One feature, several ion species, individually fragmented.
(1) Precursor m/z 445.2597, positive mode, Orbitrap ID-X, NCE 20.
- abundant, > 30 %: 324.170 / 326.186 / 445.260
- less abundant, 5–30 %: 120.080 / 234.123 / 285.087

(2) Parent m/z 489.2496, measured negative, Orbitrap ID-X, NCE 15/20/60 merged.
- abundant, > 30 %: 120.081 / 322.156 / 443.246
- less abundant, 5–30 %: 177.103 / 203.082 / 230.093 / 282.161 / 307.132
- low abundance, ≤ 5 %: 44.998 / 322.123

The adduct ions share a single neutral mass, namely 444.2524 from 445.2597 as [M+H]+; 444.2514 from 489.2496 as [M+HCOO]-.
Question: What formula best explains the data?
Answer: C27H32N4O2
Question: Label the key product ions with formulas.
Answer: from the [M+H]+ precursor, 326.186 C19H24N3O2+, 324.170 C19H22N3O2+, 234.123 C12H16N3O2+, 120.080 C8H10N+
Question: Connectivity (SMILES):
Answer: Cc1ccc(NC(=O)Cn2c(C(C)C)nc3c(c2=O)CN(Cc2ccccc2)CC3)cc1C
